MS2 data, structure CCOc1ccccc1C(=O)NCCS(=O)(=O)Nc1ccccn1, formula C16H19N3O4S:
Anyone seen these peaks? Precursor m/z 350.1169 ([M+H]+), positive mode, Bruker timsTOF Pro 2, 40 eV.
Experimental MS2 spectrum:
121.0655 <1000> C8H9O+
121.0291 <917> C7H5O2+
149.0605 <546> C9H9O2+
192.1027 <472> C11H14NO2+
131.0501 <334> C9H7O+
120.0453 <250> C7H6NO+
164.0709 <218> C9H10NO2+
148.0766 <142> C9H10NO+
103.0552 <113> C8H7+
256.0644 <104> C11H14NO4S+
95.0614 <100> C5H7N2+
93.0709 <91> C7H9+
163.0634 <66> C9H9NO2+
91.0552 <59> C7H7+
93.0346 <53> C6H5O+
77.0397 <31> C6H5+
185.0380 <25> C7H9N2O2S+
107.0505 <24> C7H7O+
